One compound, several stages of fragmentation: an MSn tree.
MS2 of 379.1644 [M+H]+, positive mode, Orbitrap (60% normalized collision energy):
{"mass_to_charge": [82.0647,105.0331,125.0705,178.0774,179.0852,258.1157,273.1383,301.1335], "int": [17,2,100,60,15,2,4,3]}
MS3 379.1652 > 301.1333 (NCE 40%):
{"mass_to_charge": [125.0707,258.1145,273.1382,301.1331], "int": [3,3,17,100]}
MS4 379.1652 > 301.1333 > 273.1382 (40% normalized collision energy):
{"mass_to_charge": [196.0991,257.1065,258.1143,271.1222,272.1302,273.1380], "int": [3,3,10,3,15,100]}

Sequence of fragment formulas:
C22H23N2O4+ -(C2H6O3)-> C20H17N2O+ -(CO)-> C19H17N2+
{"formula": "C22H22N2O4", "smiles": "COC(c1ccccc1)(c1ccccc1)C(Oc1nc(C)cc(C)n1)C(=O)O", "name": "Ambrisentan"}
